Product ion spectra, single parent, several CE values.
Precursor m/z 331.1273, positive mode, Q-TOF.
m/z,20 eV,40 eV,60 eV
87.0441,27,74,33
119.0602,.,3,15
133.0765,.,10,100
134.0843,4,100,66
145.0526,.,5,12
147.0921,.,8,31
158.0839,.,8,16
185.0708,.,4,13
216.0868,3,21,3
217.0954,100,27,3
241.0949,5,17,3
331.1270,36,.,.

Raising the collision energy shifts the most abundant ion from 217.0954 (C10H12F3N2+) to 133.0765 (C8H9N2+).
{"adduct": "[M+H]+", "formula": "C15H17F3N2O3", "name": "1-(1,4-dioxane-2-carbonyl)-4-(2,2,2-trifluoroethyl)-1,2,3,4-tetrahydroquinoxaline", "smiles": "C1(C(=O)N2CCN(CC(F)(F)F)c3ccccc32)COCCO1"}
